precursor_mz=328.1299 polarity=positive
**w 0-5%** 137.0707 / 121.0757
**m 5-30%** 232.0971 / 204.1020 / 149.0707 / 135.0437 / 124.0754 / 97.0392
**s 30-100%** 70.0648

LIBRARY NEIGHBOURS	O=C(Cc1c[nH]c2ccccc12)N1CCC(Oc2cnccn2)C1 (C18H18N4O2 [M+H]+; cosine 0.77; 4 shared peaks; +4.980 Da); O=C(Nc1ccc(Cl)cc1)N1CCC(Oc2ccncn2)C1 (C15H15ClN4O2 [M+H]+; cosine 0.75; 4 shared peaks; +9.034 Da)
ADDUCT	[M+H]+
CANDIDATE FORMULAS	C10H23ClN5O3P (-0.2 ppm), C17H17N3O4 (+2.2 ppm), C11H19F2N3O6 (-4.8 ppm), C12H18ClN7O2 (+4.8 ppm); 23 CHNOPSFCl formulas within 5 ppm
FORMULA	C17H17N3O4
DIAGNOSTIC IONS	70.0648 = pyrrolinium (proline/pyrrolidine immonium)
GROUPS	amide, benzene ring, pyrrolidine
SMILES	O=C(C1COc2ccccc2O1)N1CCC(Oc2cccnn2)C1
INSTRUMENT	Orbitrap ID-X
COLLISION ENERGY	30% (normalized)
